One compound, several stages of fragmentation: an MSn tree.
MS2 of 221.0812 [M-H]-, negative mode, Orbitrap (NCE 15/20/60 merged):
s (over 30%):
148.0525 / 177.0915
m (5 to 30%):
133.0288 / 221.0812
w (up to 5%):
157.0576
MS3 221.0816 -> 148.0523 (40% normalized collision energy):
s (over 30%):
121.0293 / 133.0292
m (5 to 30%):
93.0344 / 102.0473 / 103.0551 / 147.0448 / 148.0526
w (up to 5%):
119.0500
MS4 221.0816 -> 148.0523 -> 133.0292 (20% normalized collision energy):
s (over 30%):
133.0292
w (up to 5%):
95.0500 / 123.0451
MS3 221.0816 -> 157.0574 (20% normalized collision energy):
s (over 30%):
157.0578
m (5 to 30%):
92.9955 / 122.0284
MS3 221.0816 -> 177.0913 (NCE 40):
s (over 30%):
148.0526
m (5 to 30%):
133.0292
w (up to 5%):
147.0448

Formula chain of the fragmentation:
C12H13O4- -(C3H5O2)-> C9H8O2- -(CH3)-> C8H5O2-
C12H13O4- -(CO2)-> C11H13O2-
{"formula": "C12H14O4", "smiles": "CCOc1ccc2c(c1)CC(C(=O)O)CO2"}
